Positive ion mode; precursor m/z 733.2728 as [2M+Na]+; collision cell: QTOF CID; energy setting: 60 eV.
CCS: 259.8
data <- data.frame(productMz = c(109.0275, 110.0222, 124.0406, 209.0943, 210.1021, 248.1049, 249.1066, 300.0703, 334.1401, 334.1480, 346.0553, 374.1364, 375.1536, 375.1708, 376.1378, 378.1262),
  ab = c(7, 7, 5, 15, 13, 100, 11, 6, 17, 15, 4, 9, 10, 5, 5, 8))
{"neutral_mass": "355.1420", "formula": "C20H21NO5", "rdbe": "11", "name": "2-({[4-(2,3-dihydro-1-benzofuran-5-yl)phenyl]methyl}carbamoyl)-2-methoxy-2-methylacetic acid", "smiles": "COC(C)(C(=O)O)C(=O)NCc1ccc(-c2ccc3c(c2)CCO3)cc1"}
